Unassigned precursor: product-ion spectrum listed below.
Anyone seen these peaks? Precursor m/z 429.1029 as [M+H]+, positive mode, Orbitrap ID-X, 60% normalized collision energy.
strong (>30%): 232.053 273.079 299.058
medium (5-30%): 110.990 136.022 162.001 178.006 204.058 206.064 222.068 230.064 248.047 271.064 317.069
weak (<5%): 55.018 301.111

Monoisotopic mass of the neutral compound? 428.0961
State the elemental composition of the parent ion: C22H22ClN2O3S+
What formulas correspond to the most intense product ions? 317.069 C16H14ClN2O3+, 299.058 C16H12ClN2O2+, 273.079 C15H14ClN2O+, 271.064 C15H12ClN2O+, 232.053 C13H11ClNO+, 230.064 C13H12NOS+, 222.068 C12H13ClNO+, 204.058 C12H11ClN+
Which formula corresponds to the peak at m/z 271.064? C15H12ClN2O+
Going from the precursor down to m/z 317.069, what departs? C6H8S
Which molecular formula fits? C22H21ClN2O3S
Determine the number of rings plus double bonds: 13
Substructure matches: ester, ketone, aniline nitrogen, benzene ring, thiophene, aryl chloride
Compound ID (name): ethyl 2-amino-1-(4-chlorophenyl)-5-oxo-4-(2-thienyl)-1,4,5,6,7,8-hexahydro-3-quinolinecarboxylate
Structural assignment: CCOC(=O)C1=C(N)N(c2ccc(Cl)cc2)C2=C(C(=O)CCC2)C1c1cccs1
